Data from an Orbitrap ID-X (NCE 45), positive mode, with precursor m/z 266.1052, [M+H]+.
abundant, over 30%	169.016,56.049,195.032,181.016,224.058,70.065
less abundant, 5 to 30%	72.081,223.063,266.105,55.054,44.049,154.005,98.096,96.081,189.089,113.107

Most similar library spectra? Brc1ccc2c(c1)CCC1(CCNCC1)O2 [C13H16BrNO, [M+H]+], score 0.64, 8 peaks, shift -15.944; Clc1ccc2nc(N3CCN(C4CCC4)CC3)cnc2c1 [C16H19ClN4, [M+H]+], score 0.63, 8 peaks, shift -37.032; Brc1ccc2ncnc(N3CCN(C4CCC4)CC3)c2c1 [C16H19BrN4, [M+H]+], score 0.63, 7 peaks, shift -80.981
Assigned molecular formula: C13H16ClN3O
Fragment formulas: 195.032 C9H8ClN2O+, 169.016 C7H6ClN2O+, 56.049 C3H6N+
double_bond_equivalents: 7
Putative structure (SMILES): CC1CCN(c2nc3cc(Cl)ccc3o2)CCN1
